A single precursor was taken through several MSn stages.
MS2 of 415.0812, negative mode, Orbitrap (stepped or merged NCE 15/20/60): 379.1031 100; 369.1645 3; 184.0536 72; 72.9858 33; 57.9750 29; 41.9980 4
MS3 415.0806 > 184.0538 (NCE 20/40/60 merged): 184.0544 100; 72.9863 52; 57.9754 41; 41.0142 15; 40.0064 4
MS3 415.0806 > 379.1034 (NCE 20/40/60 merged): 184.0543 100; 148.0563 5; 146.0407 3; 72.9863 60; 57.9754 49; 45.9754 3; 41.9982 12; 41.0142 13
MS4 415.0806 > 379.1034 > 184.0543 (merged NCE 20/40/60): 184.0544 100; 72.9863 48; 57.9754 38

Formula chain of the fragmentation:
C17H18ClF2N4O2S- -(ClH)-> C17H17F2N4O2S- -(C10H7F2NO)-> C7H10N3OS-
Precursor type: [M+Cl]-. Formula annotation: C17H18F2N4O2S. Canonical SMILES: O=C(Nc1nnc(C2CCOCC2)s1)NC1CC1c1c(F)cccc1F.
